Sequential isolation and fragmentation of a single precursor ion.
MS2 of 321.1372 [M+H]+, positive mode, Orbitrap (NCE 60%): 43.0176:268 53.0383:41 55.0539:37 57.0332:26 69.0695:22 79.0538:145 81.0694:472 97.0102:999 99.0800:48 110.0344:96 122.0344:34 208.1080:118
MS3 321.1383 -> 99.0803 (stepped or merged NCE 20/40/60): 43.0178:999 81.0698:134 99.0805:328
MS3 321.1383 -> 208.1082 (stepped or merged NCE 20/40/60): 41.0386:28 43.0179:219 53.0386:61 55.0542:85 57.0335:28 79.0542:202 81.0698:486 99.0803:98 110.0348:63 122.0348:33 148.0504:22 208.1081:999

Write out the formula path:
C15H21N4O2S+ -(C9H10N4OS)-> C6H11O+
C15H21N4O2S+ -(C5H7NS)-> C10H14N3O2+
Q: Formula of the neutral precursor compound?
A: C15H20N4O2S
Q: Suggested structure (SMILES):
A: O=C(NCc1cccs1)Nc1cnn(CC2CCCCO2)c1
